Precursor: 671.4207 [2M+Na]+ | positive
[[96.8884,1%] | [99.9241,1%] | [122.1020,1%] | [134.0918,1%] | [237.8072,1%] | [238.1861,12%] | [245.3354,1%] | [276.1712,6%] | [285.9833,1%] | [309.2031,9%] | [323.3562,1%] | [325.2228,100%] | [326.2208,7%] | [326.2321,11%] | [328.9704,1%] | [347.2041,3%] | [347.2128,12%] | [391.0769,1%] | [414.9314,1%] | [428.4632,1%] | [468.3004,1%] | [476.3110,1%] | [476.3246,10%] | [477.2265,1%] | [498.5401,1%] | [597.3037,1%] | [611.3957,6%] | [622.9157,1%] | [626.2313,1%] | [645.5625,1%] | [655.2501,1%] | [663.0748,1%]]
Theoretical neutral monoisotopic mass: 324.2161
Assigned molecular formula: C16H28N4O3
Label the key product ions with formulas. 276.1712 C15H22N3O2+
Structure, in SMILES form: CCN1CCN(C(=O)CC2CCN(C(=O)CC(N)=O)CC2)CC1
MS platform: Bruker timsTOF Pro 2
Which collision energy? 20/40/60 eV combined
CCS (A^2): 267.0
